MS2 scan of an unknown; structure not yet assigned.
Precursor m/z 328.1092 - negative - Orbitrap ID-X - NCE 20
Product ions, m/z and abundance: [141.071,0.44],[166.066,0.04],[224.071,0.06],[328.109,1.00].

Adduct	[M-H]-
Formula	C20H15N3O2
Smiles	O=C(Cc1cccc2ccccc12)Nc1cc(-c2ccccn2)no1
Name	2-(NAPHTHALEN-1-YL)-N-[3-(PYRIDIN-2-YL)-1,2-OXAZOL-5-YL]ACETAMIDE
